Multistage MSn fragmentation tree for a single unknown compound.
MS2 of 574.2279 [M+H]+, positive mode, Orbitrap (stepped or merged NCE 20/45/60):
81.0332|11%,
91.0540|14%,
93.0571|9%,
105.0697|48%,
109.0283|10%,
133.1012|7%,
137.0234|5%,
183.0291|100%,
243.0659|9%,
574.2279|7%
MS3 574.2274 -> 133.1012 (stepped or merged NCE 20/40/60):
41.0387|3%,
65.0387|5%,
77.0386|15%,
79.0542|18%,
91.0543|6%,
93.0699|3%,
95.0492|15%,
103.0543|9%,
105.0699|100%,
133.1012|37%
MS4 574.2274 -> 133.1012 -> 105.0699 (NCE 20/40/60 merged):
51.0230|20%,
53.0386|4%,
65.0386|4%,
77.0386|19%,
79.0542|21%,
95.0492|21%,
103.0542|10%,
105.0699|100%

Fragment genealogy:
C33H36NO6S+ -(C23H23NO6S)-> C10H13+ -(C2H4)-> C8H9+
1. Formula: C33H35NO6S
2. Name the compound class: Benzene and substituted derivatives / Anilides
3. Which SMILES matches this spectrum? CC(C)c1ccccc1Cc1cc(C(=O)Nc2ccc(S(=O)(=O)c3ccccc3C(C)(C)C)cc2)c(O)c(O)c1O
4. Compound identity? TW-37
